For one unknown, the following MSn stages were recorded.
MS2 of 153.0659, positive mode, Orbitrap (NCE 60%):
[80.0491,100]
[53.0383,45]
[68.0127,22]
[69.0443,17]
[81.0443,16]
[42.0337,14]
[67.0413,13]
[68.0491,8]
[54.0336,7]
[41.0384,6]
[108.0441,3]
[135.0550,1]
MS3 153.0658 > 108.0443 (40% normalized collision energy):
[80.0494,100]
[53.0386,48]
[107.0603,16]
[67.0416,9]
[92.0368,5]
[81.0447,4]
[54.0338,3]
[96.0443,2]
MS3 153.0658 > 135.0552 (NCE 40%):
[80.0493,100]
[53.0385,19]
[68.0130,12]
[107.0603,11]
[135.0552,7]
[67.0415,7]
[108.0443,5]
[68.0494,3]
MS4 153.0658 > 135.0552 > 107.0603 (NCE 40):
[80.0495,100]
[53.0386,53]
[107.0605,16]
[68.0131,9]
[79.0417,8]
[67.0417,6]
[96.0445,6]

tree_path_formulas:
C7H9N2O2+ -(CH3NO)-> C6H6NO+
C7H9N2O2+ -(H2O)-> C7H7N2O+ -(CO)-> C6H7N2+
Question: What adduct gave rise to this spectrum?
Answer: [M+H]+
Question: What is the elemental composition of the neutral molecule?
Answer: C7H8N2O2
Question: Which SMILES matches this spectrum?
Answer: O=C(O)c1cn[nH]c1C1CC1
